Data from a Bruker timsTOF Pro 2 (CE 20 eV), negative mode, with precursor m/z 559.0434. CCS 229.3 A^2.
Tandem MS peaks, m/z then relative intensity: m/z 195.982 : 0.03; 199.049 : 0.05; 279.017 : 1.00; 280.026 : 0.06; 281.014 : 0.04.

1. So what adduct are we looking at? [2M-H]-
2. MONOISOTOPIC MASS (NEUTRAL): 280.0251
3. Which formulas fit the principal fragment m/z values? 279.017 C12H8ClN2O4-
4. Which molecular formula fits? C12H9ClN2O4
5. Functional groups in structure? carboxylic acid, amide, benzene ring, aryl chloride
6. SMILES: Cc1cc(C(=O)Nc2ccc(Cl)c(C(=O)O)c2)on1
7. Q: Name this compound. 2-chloro-5-(3-methyl-1,2-oxazole-5-amido)benzoic acid
